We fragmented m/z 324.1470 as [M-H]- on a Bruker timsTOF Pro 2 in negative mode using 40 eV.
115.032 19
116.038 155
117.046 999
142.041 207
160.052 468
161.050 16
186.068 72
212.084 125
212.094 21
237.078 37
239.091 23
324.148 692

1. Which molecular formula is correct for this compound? C17H19N5O2
2. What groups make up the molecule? amide, benzene ring, imidazole, pyrazole
3. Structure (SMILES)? C1CCC(NC(=O)c2cccc3[nH]cnc23)C(c2cnn(C)c2)O1
